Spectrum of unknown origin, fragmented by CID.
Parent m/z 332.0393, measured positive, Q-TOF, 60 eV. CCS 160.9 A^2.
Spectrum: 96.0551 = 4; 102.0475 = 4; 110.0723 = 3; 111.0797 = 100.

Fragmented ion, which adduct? [M+H]+. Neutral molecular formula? C13H15Cl2N3OS. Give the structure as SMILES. c1cc(C(C)S(=O)Cc2nnc(C)n2C)cc(Cl)c1Cl.
